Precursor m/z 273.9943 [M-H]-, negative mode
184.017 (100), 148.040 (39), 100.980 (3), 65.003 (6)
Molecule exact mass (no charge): 275.0019
Candidate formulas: C8H12ClF2NOS2 (-0.4 ppm), C10H10ClNO4S (-1.2 ppm), C6H8F2NO7P (+3.4 ppm), C9H8ClFN3O2P (-4.0 ppm); 22 CHNOPSFCl formulas within 5 ppm
Molecular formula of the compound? C10H10ClNO4S
Exercise: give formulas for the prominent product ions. 184.017 C8H7ClNO2-, 148.040 C8H6NO2-, 65.003 C4HO-
Inferred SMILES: O=C(NC1(C(=O)O)CCSC1)c1ccc(Cl)o1
Instrument: Orbitrap ID-X
Energy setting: NCE 30
